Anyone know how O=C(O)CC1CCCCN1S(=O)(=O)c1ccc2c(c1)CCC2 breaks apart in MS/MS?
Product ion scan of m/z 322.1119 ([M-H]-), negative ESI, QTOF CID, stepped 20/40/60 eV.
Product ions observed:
181.0317: 24
196.0421: 10
278.1217: 100
322.1097: 6
CCS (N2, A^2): 180.7
